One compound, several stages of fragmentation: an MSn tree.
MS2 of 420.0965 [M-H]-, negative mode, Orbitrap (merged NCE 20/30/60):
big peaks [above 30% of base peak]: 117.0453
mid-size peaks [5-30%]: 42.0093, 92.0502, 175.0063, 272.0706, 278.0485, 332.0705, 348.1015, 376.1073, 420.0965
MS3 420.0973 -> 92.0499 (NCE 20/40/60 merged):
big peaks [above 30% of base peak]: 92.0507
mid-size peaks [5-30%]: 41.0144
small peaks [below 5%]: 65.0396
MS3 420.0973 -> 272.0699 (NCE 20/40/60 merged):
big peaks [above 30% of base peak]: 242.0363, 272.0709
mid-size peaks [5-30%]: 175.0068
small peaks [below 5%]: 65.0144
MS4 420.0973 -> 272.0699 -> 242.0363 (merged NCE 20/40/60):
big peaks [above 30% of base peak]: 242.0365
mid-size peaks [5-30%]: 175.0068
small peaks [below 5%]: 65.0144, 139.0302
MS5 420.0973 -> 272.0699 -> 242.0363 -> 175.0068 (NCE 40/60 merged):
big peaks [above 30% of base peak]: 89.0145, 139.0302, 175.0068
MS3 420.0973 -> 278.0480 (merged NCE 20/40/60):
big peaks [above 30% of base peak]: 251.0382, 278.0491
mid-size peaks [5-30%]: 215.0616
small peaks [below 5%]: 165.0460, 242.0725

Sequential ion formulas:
C20H15ClN7O2- -(C6H9ClO2)-> C14H6N7- -(CH4N)-> C13H2N6-
C20H15ClN7O2- -(C3H11ClN2O2)-> C17H4N5-
1. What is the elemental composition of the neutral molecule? C20H16ClN7O2
2. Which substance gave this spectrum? [[4-(4-chlorophenyl)-5-(1-phenyl-1H-tetraazol-5-yl)-2-pyrimidinyl](methyl)amino]acetic acid
3. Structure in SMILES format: CN(CC(=O)O)c1ncc(-c2nnnn2-c2ccccc2)c(-c2ccc(Cl)cc2)n1
